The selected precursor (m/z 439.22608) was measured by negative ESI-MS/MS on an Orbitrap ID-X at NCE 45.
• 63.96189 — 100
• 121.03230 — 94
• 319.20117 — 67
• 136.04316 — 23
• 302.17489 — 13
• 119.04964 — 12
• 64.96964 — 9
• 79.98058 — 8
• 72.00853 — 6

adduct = [M-H]-
formula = C22H36N2O5S
smiles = CCCCS(=O)(=O)NC(Cc1ccc(OCCCCC2CCNCC2)cc1)C(=O)O
name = tirofiban
